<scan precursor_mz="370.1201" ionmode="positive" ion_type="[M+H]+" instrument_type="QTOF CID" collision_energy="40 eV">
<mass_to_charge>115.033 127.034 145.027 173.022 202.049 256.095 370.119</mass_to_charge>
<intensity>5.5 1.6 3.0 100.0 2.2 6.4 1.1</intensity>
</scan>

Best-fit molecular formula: C17H18F3N3OS. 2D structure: Cc1csc(NC2CCN(C(=O)c3cccc(C(F)F)c3F)CC2)n1.
